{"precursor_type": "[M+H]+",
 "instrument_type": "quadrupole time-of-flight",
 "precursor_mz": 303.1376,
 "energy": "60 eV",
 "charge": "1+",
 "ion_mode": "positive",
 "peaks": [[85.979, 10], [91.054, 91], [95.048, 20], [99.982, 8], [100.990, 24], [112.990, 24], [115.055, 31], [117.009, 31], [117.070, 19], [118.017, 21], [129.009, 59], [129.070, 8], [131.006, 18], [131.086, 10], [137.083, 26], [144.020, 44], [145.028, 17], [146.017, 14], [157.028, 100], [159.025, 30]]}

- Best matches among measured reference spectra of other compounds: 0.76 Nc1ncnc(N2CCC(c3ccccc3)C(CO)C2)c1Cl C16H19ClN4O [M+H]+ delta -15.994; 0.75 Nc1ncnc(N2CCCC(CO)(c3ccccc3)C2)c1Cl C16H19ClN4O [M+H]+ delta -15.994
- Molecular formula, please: C16H19ClN4
- Putative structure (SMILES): N1(c2ncnc(N)c2Cl)CCC(c2ccccc2)CC1C
